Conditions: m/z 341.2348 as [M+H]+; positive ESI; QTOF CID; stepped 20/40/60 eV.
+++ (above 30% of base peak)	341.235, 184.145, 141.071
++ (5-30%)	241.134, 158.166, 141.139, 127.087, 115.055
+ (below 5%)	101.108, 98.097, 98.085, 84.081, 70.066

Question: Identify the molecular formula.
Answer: C20H28N4O
Question: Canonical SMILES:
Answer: CC(CN1CCN(C)CC1)NC(=O)NCc1cccc2ccccc12
